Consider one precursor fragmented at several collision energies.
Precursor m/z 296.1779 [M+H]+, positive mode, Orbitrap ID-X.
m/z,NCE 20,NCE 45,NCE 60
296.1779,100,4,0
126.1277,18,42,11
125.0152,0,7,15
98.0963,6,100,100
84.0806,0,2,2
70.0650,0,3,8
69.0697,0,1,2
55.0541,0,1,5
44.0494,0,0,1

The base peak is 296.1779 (C17H27ClNO+) when the collision energy is low and 98.0963 (C6H12N+) when it is high.
Base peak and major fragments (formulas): 126.1277 C8H16N+; 125.0152 C7H6Cl+; 98.0963 C6H12N+. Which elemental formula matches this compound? C17H26ClNO. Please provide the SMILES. C(COCCCN1CCCCC1)Cc1ccc(Cl)cc1. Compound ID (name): Pitolisant.
